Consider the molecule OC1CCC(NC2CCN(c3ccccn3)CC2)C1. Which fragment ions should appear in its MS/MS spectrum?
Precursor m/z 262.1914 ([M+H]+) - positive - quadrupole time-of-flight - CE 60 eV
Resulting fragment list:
ABUNDANT, >30%: [78.034 [C5H4N+] 107.061 [C6H7N2+]]
LESS ABUNDANT, 5-30%: [80.049 [C5H6N+] 119.061 [C7H7N2+] 131.061 [C8H7N2+] 132.067 [C8H8N2+] 133.076 [C8H9N2+] 145.077 [C9H9N2+]]
LOW ABUNDANCE, <5%: [92.050 [C6H6N+] 105.045 [C6H5N2+] 106.065 [C7H8N+] 116.050 [C8H6N+] 117.056 [C8H7N+] 118.052 [C7H6N2+] 146.083 [C9H10N2+]]
